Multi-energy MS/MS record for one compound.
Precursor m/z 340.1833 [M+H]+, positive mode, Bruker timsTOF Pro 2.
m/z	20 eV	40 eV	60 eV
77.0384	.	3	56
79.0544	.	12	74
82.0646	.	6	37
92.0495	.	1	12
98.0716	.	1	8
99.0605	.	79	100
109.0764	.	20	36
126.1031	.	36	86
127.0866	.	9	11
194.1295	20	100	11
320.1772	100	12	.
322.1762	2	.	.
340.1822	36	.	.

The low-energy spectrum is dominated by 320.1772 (C17H23FN3O2+), the high-energy spectrum by 99.0605 (C6H8F+).
- Major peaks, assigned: 320.1772 C17H23FN3O2+, 126.1031 C6H12N3+, 109.0764 C6H9N2+, 99.0605 C6H8F+, 92.0495 C6H6N+, 82.0646 C5H8N+, 79.0544 C6H7+, 77.0384 C6H5+
- What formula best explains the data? C17H23F2N3O2
- State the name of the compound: 4-(5-cyclopropyl-1,2,4-oxadiazol-3-yl)-1-(3,3-difluorocyclohexanecarbonyl)piperidine
- Deduced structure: C1CN(C(=O)C2CCCC(F)(F)C2)CCC1c1noc(C2CC2)n1
